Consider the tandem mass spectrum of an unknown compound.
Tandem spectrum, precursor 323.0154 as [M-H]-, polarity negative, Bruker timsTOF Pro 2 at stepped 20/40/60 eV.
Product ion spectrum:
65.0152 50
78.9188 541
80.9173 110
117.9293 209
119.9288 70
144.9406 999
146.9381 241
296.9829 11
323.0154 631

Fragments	144.9406 C3H2BrN2-; 78.9188 Br-; 65.0152 C3HN2-
Diagnostic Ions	78.9188 = bromide
Formula	C12H13BrN4O2
Rdbe	8
Groups	amide; pyridine; pyrazole; aryl bromide
Smiles	CCOc1ncccc1CNC(=O)c1[nH]ncc1Br
